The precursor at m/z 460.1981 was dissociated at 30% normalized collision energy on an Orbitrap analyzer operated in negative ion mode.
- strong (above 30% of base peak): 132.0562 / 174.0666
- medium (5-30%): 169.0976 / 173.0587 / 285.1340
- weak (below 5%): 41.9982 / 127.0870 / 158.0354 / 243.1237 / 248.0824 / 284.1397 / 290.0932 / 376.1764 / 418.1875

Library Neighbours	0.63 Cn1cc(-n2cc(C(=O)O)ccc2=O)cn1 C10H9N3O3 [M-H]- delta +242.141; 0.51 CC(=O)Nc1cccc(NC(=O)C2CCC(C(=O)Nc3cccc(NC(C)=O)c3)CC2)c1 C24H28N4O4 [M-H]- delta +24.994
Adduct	[M-H]-
Neutral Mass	461.2063
Formula	C25H27N5O4
Fragments	285.1340 C15H17N4O2-; 174.0666 C9H8N3O-; 132.0562 C7H6N3-
Smiles	CC(=O)Nc1ccc(CC(=O)N2CCCC(c3nc(-c4ccc(NC(C)=O)cc4)no3)C2)cc1
Name	N-[4-(5-{1-[2-(4-ACETAMIDOPHENYL)ACETYL]PIPERIDIN-3-YL}-1,2,4-OXADIAZOL-3-YL)PHENYL]ACETAMIDE
